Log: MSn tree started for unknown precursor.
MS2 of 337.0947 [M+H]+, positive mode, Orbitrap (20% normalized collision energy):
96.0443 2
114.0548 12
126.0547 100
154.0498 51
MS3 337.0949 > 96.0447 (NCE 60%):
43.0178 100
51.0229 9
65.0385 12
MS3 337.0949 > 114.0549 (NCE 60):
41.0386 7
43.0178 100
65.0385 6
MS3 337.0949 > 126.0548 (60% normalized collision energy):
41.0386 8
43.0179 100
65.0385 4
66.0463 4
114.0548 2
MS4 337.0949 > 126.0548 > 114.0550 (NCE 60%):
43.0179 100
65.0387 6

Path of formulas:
C16H18ClN2O4+ -(C11H12ClNO3)-> C5H6NO+
C16H18ClN2O4+ -(C11H10ClNO2)-> C5H8NO2+
C16H18ClN2O4+ -(C10H10ClNO2)-> C6H8NO2+ -(C)-> C5H8NO2+
Give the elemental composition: C16H17ClN2O4
Molecular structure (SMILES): Cc1cc(COCC(=O)N2CC(C)Oc3ccc(Cl)cc32)no1
Name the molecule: 1-(6-chloro-2-methyl-3,4-dihydro-2H-1,4-benzoxazin-4-yl)-2-[(5-methyl-1,2-oxazol-3-yl)methoxy]ethan-1-one
